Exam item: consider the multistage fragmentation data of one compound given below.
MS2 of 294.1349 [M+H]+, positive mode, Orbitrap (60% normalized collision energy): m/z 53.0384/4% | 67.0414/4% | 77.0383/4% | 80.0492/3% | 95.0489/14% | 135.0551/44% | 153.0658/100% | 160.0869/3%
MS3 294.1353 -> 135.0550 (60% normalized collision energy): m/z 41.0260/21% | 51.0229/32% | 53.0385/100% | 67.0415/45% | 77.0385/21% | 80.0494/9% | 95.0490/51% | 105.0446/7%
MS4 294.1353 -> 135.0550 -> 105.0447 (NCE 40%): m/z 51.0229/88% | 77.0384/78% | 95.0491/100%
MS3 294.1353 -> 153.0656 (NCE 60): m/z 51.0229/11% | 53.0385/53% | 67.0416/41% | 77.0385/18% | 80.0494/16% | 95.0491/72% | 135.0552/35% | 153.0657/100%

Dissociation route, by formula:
C16H16N5O+ -(C9H9N3)-> C7H7N2O+ -(CH2O)-> C6H5N2+
{"formula": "C16H15N5O", "smiles": "O=C(Nc1cccc(-c2ccn[nH]2)c1)c1n[nH]c2c1CCC2"}
